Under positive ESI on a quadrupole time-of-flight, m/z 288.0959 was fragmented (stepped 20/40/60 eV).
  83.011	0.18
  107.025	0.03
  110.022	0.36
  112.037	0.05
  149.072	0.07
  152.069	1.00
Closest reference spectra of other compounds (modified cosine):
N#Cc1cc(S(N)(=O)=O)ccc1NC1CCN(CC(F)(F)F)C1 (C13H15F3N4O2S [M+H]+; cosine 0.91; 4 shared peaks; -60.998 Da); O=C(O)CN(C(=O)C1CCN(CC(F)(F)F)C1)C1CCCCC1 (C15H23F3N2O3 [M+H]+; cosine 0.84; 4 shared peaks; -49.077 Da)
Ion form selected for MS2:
[M+H]+
Formula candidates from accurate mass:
C12H12F3N3O2 (+1.6 ppm), C10H9N9O2 (+2.4 ppm), C7H15F2N5O3S (+7.9 ppm), C18H10FN3 (+9.6 ppm); 31 CHNOPSFCl formulas within 10 ppm
What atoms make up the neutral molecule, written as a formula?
C12H12F3N3O2
Molecular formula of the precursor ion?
C12H13F3N3O2+
Annotate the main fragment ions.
152.069 C6H9F3N+, 110.022 C3H3F3N+, 83.011 C2H2F3+
Suggested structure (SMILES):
FC(F)(F)CN(Cc1nc(-c2ccco2)no1)C1CC1
